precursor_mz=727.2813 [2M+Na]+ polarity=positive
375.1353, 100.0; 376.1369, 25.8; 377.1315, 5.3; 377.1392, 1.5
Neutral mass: 352.1457
So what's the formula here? C17H24N2O4S
What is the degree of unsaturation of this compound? 7
Instrument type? Bruker timsTOF Pro 2
Energy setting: 20/40/60 eV combined
CCS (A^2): 268.1
